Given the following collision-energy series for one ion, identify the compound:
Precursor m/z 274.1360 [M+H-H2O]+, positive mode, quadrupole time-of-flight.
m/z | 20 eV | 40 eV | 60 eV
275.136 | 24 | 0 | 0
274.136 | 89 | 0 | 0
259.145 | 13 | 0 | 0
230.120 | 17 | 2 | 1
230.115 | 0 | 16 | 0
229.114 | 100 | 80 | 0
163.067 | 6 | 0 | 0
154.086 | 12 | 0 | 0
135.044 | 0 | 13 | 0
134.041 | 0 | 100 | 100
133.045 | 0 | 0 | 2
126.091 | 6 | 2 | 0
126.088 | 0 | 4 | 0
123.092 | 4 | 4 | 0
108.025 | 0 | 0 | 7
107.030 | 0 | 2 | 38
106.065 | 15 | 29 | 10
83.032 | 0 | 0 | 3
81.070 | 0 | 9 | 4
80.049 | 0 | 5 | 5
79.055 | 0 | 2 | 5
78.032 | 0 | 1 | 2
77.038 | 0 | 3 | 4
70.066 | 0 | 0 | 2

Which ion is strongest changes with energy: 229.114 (C14H14FN2+) at the low end, 134.041 (C8H5FN+) at the high end.
Q: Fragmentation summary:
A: 229.114 C14H14FN2+; 134.041 C8H5FN+; 107.030 C7H4F+; 106.065 C7H8N+
Q: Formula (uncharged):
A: C15H18FN3O2
Q: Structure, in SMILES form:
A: N#Cc1ccc(F)cc1CN1CCCC(O)(CC(N)=O)C1
